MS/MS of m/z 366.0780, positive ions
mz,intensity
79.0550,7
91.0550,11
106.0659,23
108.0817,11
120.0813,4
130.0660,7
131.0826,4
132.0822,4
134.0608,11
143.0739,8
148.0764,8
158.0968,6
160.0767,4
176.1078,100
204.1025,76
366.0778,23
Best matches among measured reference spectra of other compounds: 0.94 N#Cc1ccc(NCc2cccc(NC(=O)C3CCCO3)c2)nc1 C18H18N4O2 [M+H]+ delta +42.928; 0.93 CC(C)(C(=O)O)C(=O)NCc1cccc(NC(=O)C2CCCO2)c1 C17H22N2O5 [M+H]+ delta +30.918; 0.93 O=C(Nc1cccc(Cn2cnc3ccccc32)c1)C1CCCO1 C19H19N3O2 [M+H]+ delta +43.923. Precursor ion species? [M+H]+. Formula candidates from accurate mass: C17H17Cl2N3O2 (+2.6 ppm), C18H9F2N5O2 (-4.7 ppm), C11H19F3NO5PS (+9.2 ppm), C17H20NO2PS2 (+9.4 ppm); 130 CHNOPSFCl formulas within 10 ppm. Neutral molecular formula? C17H17Cl2N3O2. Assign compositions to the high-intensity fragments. 204.1025 C12H14NO2+, 176.1078 C11H14NO+, 106.0659 C7H8N+. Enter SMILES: O=C(Nc1cccc(CNc2ncc(Cl)cc2Cl)c1)C1CCCO1. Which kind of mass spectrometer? Bruker timsTOF Pro 2. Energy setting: stepped 20/40/60 eV. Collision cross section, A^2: 183.2.
